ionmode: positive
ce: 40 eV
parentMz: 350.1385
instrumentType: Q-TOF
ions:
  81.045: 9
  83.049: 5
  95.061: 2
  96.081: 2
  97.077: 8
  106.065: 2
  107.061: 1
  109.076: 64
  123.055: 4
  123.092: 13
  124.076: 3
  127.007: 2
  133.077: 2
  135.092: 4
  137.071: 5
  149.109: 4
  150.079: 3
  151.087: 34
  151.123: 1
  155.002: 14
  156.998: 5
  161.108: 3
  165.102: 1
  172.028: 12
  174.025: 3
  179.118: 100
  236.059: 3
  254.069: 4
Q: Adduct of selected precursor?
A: [M+H]+
Q: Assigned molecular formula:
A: C16H20ClN5O2
Q: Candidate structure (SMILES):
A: CCn1cc(C2OCCCC2Nc2ncc(C(N)=O)cc2Cl)cn1
